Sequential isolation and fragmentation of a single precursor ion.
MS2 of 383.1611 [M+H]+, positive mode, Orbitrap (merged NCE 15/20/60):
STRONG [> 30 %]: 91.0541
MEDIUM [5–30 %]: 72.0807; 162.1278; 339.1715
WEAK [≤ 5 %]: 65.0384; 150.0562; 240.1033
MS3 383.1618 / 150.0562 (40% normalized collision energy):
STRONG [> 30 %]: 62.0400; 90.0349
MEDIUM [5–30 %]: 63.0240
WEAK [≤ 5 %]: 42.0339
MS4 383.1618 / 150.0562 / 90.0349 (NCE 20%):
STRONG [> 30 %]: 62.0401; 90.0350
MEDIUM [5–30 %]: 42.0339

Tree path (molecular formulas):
C18H24FN2O6+, minus C13H15NO3 gives C5H9FNO3+, minus C2H4O2 gives C3H5FNO+
1. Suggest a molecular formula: C18H23FN2O6
2. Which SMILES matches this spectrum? CC(C)C(NC(=O)OCc1ccccc1)C(=O)NC(CC(=O)O)C(=O)CF
